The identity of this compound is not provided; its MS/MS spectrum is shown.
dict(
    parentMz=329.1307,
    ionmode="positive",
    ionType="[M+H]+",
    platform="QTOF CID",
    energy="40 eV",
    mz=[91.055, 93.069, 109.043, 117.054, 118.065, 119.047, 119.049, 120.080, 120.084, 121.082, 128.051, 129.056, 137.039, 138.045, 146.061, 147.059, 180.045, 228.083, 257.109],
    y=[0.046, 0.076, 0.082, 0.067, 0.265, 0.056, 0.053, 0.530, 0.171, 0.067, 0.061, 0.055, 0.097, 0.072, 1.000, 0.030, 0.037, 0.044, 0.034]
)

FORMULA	C18H17FN2O3
SMILES	O=C(NCc1cc(F)cc2c1OCOC2)N1Cc2ccccc2C1
